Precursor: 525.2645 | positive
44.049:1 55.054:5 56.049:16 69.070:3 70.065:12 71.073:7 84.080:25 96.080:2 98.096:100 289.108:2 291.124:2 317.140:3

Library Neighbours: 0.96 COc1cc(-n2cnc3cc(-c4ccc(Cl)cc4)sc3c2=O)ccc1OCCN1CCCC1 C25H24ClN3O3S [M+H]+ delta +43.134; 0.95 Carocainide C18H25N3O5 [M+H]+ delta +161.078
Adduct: [M+H]+
Formula: C27H36N6O3S
Fragments: 98.096 C6H12N+; 84.080 C5H10N+; 71.073 C4H9N+; 70.065 C4H8N+; 56.049 C3H6N+; 55.054 C4H7+
Groups: tertiary amine, aniline nitrogen, sulfonamide, benzene ring, pyrrolidine, pyrimidine
Name: Fedratinib
Smiles: Cc1cnc(Nc2ccc(OCCN3CCCC3)cc2)nc1Nc1cccc(S(=O)(=O)NC(C)(C)C)c1
Instrument: Orbitrap ID-X
Collision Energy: 60% (normalized)
